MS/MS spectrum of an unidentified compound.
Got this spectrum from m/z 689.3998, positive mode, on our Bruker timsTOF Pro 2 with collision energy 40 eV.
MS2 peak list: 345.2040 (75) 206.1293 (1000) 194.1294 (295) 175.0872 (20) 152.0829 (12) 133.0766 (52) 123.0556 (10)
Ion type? [2M+H]+
What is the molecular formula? C17H24N6O2
What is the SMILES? Cc1[nH]nc(C(=O)NCC2CCC(=O)N(C)C2c2cnn(C)c2)c1C
